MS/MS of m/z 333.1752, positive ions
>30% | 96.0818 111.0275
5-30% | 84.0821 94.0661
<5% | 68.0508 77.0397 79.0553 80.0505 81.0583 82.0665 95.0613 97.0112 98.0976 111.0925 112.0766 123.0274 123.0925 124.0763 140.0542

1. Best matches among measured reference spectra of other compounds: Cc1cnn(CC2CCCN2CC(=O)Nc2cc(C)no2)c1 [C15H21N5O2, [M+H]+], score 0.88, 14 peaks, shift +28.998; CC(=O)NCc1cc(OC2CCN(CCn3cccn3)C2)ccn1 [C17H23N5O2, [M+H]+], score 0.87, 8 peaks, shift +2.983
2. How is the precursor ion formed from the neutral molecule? [M+H]+
3. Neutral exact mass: 332.1671
4. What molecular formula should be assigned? C17H24N4OS
5. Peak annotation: 111.0275 C6H7S+; 96.0818 C6H10N+; 84.0821 C5H10N+
6. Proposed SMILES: Cc1cnn(CC2CCCN2CC(=O)NCCc2ccsc2)c1
7. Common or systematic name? 2-{2-[(4-methyl-1H-pyrazol-1-yl)methyl]pyrrolidin-1-yl}-N-[2-(thiophen-3-yl)ethyl]acetamide
8. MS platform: Bruker timsTOF Pro 2
9. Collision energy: 60 eV
10. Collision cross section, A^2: 179.6
